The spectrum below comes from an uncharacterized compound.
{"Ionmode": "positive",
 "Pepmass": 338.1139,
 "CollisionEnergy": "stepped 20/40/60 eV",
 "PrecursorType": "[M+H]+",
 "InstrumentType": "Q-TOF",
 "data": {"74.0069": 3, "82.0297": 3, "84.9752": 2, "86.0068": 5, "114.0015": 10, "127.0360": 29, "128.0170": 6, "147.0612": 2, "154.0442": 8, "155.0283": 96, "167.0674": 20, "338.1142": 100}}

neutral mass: 337.1060
precursor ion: C16H18F2N3OS+
fragments: 167.0674 C10H9F2+, 128.0170 C5H6NOS+, 127.0360 C7H5F2+, 82.0297 C4H4NO+
formula: C16H17F2N3OS
groups: amide; aniline nitrogen; benzene ring; aryl fluoride
smiles: CNc1snc(C)c1C(=O)NC1CC(c2ccc(F)cc2F)C1
name: 3-methyl-5-(methylamino)-N-[(1r,3r)-3-(2,4-difluorophenyl)cyclobutyl]-1,2-thiazole-4-carboxamide
